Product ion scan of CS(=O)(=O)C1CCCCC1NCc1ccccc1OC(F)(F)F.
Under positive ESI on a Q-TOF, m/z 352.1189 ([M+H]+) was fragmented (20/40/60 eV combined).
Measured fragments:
83.0298: I = 12
109.0453: I = 100
175.0369: I = 54
352.1198: I = 83
